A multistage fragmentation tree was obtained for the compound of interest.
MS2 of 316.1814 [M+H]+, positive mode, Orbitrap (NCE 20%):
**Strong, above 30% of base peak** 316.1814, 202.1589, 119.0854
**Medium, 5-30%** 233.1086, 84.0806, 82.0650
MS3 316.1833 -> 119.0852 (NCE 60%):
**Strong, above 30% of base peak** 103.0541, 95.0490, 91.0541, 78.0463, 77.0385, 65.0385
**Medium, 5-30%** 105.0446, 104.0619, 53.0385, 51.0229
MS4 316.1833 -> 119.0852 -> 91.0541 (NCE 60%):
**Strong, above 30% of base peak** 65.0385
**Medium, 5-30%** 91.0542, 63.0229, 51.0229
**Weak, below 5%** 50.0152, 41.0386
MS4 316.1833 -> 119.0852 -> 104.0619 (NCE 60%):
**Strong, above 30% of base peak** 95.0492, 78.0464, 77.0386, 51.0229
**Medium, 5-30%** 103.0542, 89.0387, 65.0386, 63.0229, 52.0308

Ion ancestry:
C18H23FN3O+ -(C9H12FN3O)-> C9H11+ -(C2H4)-> C7H7+
C18H23FN3O+ -(C9H12FN3O)-> C9H11+ -(CH3)-> C8H8+
What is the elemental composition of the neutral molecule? C18H22FN3O. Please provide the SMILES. Cc1ccc(C)c(CN2CCC(Oc3ncc(F)cn3)CC2)c1.
